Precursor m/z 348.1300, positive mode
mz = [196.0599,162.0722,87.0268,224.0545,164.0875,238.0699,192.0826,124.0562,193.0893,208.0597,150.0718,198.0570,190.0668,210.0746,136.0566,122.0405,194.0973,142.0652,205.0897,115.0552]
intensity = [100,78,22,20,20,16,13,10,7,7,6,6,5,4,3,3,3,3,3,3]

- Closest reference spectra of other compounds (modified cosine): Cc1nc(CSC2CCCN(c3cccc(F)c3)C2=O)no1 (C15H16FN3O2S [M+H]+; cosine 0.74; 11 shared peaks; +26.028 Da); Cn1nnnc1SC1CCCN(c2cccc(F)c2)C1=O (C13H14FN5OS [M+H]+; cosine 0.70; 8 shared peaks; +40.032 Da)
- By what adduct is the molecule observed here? [M+H]+
- Candidate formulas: C16H18FN5OS (+3.2 ppm), C15H22FNO5S (+7.1 ppm), C13H14FN9O2 (-7.9 ppm); 69 CHNOPSFCl formulas within 10 ppm
- Give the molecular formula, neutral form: C16H18FN5OS
- Major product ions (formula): 224.0545 C11H11FNOS+, 196.0599 C10H11FNS+, 164.0875 C10H11FN+, 162.0722 C10H9FN+, 87.0268 C4H7S+
- Enter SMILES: O=C1C(SCc2nnnn2C2CC2)CCCN1c1cccc(F)c1
- Instrument: Bruker timsTOF Pro 2
- Which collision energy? 40 eV
- Collision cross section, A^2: 180.6
